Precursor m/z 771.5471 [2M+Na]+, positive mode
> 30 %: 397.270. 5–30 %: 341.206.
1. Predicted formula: C20H34N6O
2. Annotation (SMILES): CCC(NC(=O)Nc1cc(C(C)(C)C)nn1C(C)(C)C)c1cnn(CC)c1
3. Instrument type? Bruker timsTOF Pro 2
4. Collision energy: 20/40/60 eV combined
5. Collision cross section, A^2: 287.7
